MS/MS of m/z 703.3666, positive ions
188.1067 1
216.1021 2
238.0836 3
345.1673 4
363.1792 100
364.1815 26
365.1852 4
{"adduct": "[2M+Na]+", "formula": "C19H24N4O2", "fragments": "363.1792 C19H24N4NaO2+", "rdbe": "10", "smiles": "CC(C)n1cc(NC(=O)C(c2ccccc2)N2CCCCC2=O)cn1", "name": "2-(2-oxopiperidin-1-yl)-2-phenyl-N-[1-(propan-2-yl)-1H-pyrazol-4-yl]acetamide", "instrument": "Bruker timsTOF Pro 2", "collision_energy": "stepped 20/40/60 eV", "ccs": "266.0"}
